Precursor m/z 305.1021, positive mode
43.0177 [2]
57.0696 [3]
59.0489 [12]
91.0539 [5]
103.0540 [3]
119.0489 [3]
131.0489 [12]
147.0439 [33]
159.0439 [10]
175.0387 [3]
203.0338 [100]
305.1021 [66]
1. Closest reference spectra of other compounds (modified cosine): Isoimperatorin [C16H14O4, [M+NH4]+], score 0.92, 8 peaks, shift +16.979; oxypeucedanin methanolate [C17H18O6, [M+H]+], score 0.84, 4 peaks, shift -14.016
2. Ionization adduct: [M+H]+
3. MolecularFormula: C16H16O6
4. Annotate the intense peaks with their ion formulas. 203.0338 C11H7O4+, 159.0439 C10H7O2+, 59.0489 C3H7O+, 57.0696 C4H9+
5. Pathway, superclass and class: Shikimates and Phenylpropanoids / Coumarins / Furocoumarins
6. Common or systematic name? Oxypeucedanin
7. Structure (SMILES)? CC(C)(O)C(O)COc1c2ccoc2cc2oc(=O)ccc12
8. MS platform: Orbitrap ID-X
9. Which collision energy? merged NCE 20/30/60
